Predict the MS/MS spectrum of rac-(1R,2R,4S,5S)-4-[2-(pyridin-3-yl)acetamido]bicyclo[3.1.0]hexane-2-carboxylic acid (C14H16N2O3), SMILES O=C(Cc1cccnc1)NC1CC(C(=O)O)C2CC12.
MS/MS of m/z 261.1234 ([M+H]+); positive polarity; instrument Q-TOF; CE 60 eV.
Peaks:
#mz,relative abundance
65.039,5
77.039,27
79.054,18
92.050,42
93.057,100
120.045,39
137.071,8
